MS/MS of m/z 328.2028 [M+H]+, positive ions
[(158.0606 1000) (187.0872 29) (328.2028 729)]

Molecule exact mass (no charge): 327.1947. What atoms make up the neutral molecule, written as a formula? C19H25N3O2. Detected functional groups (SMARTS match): amide; secondary amine; benzene ring; pyridine; piperidine. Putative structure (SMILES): CC(C)C(=O)N1CCC(NCc2cc3ccccc3nc2O)CC1. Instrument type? Bruker timsTOF Pro 2. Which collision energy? 20 eV. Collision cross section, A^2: 181.6.
